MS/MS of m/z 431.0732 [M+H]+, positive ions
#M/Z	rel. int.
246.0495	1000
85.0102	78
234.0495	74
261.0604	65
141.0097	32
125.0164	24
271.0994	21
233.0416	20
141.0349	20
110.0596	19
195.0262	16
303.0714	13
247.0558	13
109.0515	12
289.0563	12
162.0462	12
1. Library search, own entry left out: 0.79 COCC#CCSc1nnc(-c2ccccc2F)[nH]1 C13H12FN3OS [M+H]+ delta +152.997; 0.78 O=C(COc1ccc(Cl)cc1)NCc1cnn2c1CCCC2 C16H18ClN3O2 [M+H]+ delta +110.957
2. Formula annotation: C20H16ClFN4O2S
3. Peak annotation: 261.0604 C12H10FN4S+; 246.0495 C12H9FN3S+; 234.0495 C11H9FN3S+
4. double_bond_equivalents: 14
5. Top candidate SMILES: O=C(COc1ccc(Cl)cc1)NCCc1csc2nc(-c3ccc(F)cc3)nn12
6. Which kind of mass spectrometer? Orbitrap ID-X
7. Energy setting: 45% (normalized)
